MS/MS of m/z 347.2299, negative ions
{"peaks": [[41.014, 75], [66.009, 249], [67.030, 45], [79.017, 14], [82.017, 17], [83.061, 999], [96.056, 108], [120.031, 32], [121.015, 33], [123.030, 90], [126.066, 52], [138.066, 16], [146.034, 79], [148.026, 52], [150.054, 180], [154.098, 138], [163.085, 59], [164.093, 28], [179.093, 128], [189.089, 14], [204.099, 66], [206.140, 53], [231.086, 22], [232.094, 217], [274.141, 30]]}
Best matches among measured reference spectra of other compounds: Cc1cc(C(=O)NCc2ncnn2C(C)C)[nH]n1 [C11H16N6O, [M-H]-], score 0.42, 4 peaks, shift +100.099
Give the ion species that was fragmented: [M-H]-
Mass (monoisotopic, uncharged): 348.2386
Based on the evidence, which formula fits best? C16H28N8O
Unsaturation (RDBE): 7
State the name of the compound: 2-[[4,6-bis(isopropylamino)-1,3,5-triazin-2-yl](cyano)amino]-N,N-diethylacetamide
Inferred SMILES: CCN(CC)C(=O)CN(C#N)c1nc(NC(C)C)nc(NC(C)C)n1
Instrument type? Orbitrap ID-X
Energy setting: NCE 60%
